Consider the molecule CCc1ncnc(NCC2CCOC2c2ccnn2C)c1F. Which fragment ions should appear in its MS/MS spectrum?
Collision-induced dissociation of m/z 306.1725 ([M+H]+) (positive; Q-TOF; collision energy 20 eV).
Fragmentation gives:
{"ms2": [[306.1727, 330, "C15H21FN5O+"], [224.1198, 21, "C11H15FN3O+"], [165.1026, 123, "C9H13N2O+"], [154.0780, 298, "C7H9FN3+"], [153.1029, 1000, "C8H13N2O+"]]}
